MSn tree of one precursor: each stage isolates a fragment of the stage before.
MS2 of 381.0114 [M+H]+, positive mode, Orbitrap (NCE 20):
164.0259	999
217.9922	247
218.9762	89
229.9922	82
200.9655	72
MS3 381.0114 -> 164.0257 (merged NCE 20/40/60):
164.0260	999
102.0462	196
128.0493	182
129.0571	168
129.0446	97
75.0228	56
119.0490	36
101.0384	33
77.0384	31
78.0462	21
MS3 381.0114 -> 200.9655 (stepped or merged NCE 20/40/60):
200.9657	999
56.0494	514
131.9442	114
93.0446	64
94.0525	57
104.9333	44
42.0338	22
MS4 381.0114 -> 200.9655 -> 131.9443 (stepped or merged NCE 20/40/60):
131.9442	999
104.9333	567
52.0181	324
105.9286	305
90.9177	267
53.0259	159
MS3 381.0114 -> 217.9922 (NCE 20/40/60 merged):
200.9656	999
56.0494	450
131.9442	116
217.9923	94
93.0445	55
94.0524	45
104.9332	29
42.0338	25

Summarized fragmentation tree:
C15H15BrClN4O+ -(C6H8BrN3O)-> C9H7ClN+
C15H15BrClN4O+ -(C9H9ClN2)-> C6H6BrN2O+
C15H15BrClN4O+ -(C9H6ClN)-> C6H9BrN3O+
{"formula": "C15H14BrClN4O", "smiles": "Cc1c(Br)c(C(=O)NCc2cc3cc(Cl)ccc3[nH]2)nn1C"}
